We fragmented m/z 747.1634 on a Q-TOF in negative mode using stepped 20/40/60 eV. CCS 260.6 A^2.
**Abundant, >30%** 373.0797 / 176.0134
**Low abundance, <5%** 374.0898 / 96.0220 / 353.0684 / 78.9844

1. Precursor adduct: [2M-H]-
2. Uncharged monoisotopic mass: 374.0860
3. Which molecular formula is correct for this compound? C14H16F2N4O4S
4. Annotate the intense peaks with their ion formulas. 176.0134 C4H6N3O3S-
5. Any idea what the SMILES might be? CC(CNC(=O)Nc1nc(CS(C)(=O)=O)no1)c1ccc(F)cc1F
